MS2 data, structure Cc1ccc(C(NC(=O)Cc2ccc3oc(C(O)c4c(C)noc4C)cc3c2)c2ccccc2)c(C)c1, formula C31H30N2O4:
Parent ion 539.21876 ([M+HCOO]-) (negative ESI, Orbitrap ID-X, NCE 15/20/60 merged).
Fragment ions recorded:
44.99770 : 40
137.04758 : 9
195.06825 : 8 "C13H9NO-"
223.06210 : 6
256.09650 : 8 "C15H14NO3-"
493.21124 : 100 "C31H29N2O4-"
